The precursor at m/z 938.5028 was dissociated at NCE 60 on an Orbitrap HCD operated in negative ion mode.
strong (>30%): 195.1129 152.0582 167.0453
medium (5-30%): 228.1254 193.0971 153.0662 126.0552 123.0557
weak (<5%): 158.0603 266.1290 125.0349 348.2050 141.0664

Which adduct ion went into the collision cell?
[M+HCOO]-
Q: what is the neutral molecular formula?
C50H67N7O8
Which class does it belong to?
Carboxylic acids and derivatives / Amino acids, peptides, and analogues
Predicted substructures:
amide, methoxy, aniline nitrogen, carbamate, benzene ring, pyrrolidine
Structure, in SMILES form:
COC(=O)NC(C(=O)N1CCCC1C(=O)Nc1ccc(C2CCC(c3ccc(NC(=O)C4CCCN4C(=O)C(NC(=O)OC)C(C)C)cc3)N2c2ccc(C(C)(C)C)cc2)cc1)C(C)C
Title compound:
Ombitasvir
